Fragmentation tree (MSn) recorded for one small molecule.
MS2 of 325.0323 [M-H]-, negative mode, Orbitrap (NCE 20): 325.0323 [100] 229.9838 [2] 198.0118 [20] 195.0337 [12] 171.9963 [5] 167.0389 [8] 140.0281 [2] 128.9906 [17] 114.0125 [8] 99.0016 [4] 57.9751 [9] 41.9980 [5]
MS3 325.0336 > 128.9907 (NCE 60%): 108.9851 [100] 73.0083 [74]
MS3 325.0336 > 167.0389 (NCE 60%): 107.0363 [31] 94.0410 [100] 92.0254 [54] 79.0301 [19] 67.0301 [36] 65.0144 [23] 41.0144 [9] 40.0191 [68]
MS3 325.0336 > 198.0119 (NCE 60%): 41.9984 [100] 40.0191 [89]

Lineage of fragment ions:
C13H11ClFN4OS- -(C7H8N4OS)-> C6H3ClF-
FORMULA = C13H12ClFN4OS
SMILES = Cc1nnc(N2CC(NC(=O)c3cc(F)cc(Cl)c3)C2)s1
